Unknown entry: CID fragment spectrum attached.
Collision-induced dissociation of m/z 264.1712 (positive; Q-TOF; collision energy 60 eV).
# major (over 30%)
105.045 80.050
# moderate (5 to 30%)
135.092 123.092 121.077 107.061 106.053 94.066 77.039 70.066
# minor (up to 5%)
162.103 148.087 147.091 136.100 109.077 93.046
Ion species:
[M+H]+
Precursor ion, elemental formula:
C14H22N3O2+
Main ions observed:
121.077 C7H9N2+; 105.045 C6H5N2+; 80.050 C5H6N+
Formula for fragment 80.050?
C5H6N+
Neutral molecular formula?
C14H21N3O2
double_bond_equivalents:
6
Compound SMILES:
Cc1nc(C)c(C(=O)NC2COCC2(C)C)nc1C
Compound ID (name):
N-(4,4-dimethyloxolan-3-yl)-3,5,6-trimethylpyrazine-2-carboxamide
